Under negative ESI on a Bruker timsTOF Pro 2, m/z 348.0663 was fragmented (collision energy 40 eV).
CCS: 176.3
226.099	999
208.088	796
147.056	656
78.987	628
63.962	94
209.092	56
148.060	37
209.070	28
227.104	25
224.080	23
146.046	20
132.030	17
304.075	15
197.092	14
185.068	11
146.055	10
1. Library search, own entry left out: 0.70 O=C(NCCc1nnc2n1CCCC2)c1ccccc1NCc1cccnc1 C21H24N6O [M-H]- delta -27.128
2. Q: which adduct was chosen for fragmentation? [M-H]-
3. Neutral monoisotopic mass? 349.0732
4. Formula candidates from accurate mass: C15H15N3O5S (+1.0 ppm), C11H18ClF2NO7 (-1.2 ppm), C18H20ClNS2 (+2.9 ppm), C10H21FNO7PS (-7.1 ppm), C11H16F5N3S2 (+8.6 ppm); 103 CHNOPSFCl formulas within 10 ppm
5. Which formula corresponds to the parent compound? C15H15N3O5S
6. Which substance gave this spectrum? 6-[(2-methanesulfonamido-5-methylphenyl)carbamoyl]pyridine-2-carboxylic acid
7. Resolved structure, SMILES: CS(=O)(=O)Nc1ccc(C)cc1NC(=O)c1cccc(C(=O)O)n1
